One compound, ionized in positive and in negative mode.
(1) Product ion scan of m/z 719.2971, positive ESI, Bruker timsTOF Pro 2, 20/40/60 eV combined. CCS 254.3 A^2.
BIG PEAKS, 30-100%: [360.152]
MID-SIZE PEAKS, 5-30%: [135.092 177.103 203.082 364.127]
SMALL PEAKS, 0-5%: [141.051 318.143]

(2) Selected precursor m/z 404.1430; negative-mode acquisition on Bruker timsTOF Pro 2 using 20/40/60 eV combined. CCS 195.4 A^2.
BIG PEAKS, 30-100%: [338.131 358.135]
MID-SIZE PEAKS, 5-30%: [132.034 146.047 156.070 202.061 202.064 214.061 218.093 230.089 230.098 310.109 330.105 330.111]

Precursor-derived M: 359.1449 from 719.2971 as [2M+H]+, 359.1448 from 404.1430 as [M+HCOO]-.
formula: C19H19F2N3O2
fragments: from the [2M+H]+ precursor, 360.152 C19H20F2N3O2+; 177.103 C10H13N2O+; 141.051 C8H7F2+; 135.092 C8H11N2+
smiles: c1(F)cccc(F)c1CCNC(=O)c1ccc2c(c1)NC(=O)CCN2C
